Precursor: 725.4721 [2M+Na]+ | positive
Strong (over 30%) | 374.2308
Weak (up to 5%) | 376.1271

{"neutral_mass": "351.2410", "formula": "C20H33NO4", "precursor_ion": "C40H66N2NaO8+", "fragments": "374.2308 C20H33NNaO4+", "instrument": "Bruker timsTOF Pro 2", "collision_energy": "stepped 20/40/60 eV", "ccs": "274.2"}
